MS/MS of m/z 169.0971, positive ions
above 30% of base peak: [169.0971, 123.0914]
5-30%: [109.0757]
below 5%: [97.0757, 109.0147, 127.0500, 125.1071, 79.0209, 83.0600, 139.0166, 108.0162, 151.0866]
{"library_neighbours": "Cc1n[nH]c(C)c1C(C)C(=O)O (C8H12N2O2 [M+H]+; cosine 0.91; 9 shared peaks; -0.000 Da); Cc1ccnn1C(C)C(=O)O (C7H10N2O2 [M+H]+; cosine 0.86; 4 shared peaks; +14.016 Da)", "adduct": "[M+H]+", "formula": "C8H12N2O2", "smiles": "Cc1nn(C)c(C)c1CC(=O)O", "instrument": "Orbitrap ID-X", "collision_energy": "NCE 20"}
